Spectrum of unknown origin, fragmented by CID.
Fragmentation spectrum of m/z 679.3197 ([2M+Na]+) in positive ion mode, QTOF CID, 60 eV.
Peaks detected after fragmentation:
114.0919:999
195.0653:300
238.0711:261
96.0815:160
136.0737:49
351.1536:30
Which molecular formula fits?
C16H20N6O2
Give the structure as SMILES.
Cc1cc(C)n2ncc(-c3noc(C4(C)CC(O)CN4C)n3)c2n1
Any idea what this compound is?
5-(3-{5,7-dimethylpyrazolo[1,5-a]pyrimidin-3-yl}-1,2,4-oxadiazol-5-yl)-1,5-dimethylpyrrolidin-3-ol
